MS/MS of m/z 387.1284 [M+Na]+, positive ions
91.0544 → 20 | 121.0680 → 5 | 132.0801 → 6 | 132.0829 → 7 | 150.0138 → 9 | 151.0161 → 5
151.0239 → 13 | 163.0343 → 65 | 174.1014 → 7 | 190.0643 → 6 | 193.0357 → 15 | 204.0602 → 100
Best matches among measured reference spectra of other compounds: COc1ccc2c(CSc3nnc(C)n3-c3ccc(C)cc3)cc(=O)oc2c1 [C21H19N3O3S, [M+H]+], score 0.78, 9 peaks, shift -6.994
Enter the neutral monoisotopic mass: 364.1399
What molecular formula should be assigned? C19H19F3N2O2
What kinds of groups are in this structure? amide, benzene ring, piperidine, trifluoromethyl
Write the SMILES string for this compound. O=C(NCC(=O)N1CCCC(C(F)(F)F)C1)c1ccc2ccccc2c1
Identified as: N-{2-oxo-2-[3-(trifluoromethyl)piperidin-1-yl]ethyl}naphthalene-2-carboxamide
Which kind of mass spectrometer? Bruker timsTOF Pro 2
CE: 60 eV
Collision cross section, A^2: 189.1
